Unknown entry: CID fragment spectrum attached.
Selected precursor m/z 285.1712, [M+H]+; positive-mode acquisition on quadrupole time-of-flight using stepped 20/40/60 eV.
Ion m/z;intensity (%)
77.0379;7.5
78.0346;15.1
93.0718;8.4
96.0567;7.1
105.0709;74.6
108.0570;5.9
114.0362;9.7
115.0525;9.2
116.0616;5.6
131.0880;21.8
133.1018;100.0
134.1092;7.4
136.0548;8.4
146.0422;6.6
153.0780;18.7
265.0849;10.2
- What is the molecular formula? C16H20N4O
- Which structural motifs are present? amide; secondary amine; benzene ring
- Best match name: 2-{[1-(2,6-dimethylphenyl)ethyl]amino}-N-(pyridazin-3-yl)acetamide
- Structure, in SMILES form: Cc1cccc(C)c1C(C)NCC(=O)Nc1cccnn1
